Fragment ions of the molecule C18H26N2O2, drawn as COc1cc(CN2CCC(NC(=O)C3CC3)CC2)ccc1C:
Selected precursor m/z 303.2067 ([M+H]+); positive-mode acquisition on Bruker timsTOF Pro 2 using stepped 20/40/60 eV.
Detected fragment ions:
<pre>
- 77.039[10] = C6H5+
- 79.054[6] = C6H7+
- 91.055[8] = C7H7+
- 103.055[9] = C8H7+
- 105.070[12] = C8H9+
- 120.058[11] = C8H8O+
- 135.081[100] = C9H11O+
- 303.207[42] = C18H27N2O2+
</pre>
Ion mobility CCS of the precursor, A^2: 174.9
